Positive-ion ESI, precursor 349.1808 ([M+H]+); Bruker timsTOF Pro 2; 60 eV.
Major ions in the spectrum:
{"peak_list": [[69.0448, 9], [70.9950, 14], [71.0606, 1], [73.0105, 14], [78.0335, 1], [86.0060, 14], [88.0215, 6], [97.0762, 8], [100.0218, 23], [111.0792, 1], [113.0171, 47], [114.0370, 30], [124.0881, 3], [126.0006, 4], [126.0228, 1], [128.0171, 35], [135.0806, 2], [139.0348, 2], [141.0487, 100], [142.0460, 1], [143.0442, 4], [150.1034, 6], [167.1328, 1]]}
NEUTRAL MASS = 348.1732
FORMULA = C16H24N6OS
GROUPS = amide, secondary amine, thiazole
SMILES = CCc1nc2n(n1)CC(NCc1csc(N(CC)C(C)=O)n1)CC2
